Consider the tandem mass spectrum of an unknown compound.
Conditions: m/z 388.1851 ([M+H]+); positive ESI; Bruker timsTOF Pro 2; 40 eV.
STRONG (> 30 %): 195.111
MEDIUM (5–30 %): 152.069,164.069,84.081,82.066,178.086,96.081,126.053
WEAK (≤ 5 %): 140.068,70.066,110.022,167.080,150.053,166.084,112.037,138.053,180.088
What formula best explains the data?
C18H24F3N3O3
Best-matching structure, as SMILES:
O=C(CN1CCCN(CC(F)(F)F)CC1)Nc1ccc2c(c1)OCCCO2
